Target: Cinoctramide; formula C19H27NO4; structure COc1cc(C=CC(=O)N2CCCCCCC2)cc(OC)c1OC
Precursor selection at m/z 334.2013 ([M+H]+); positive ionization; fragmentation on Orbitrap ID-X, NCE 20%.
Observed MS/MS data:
S >30%: 221.0811	334.2019 | M 5-30%: 114.1276
